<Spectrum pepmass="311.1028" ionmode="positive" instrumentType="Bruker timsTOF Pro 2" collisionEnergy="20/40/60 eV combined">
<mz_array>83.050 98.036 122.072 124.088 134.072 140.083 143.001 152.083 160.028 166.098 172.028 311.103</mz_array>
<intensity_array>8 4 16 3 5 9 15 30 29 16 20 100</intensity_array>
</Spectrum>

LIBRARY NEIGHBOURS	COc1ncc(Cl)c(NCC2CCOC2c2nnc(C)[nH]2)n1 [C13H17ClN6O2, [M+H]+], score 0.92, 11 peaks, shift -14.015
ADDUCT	[M+H]+
CANDIDATE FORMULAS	C8H16FN6O4P (+0.2 ppm), C15H16F2N2OS (+1.2 ppm), C12H15ClN6O2 (+3.3 ppm), C17H15ClN4 (-9.7 ppm); 60 CHNOPSFCl formulas within 10 ppm
FORMULA	C12H15ClN6O2
FRAGMENTS	172.028 C6H7ClN3O+; 166.098 C8H12N3O+; 160.028 C5H7ClN3O+; 152.083 C7H10N3O+; 122.072 C6H8N3+
SMILES	c1(Cl)cnc(OC)nc1NCC1CCOC1c1ncn[nH]1
